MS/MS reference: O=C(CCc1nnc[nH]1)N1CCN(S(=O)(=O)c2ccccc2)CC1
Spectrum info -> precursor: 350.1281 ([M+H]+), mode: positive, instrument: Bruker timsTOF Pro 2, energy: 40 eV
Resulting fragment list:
s [> 30 %]: 96.0562 124.0512 227.0856. m [5–30 %]: 85.0763 86.0842.
CCS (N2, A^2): 173.9
